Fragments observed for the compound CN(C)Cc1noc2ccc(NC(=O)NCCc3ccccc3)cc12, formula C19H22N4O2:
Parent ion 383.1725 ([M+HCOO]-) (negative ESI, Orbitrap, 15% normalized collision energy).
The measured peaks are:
strong (>30%): 337.1661 [C19H21N4O2-] 279.1004
medium (5-30%): 132.0325 [C7H4N2O-] 44.9977
weak (<5%): 383.1719 190.0975 [C10H12N3O-]
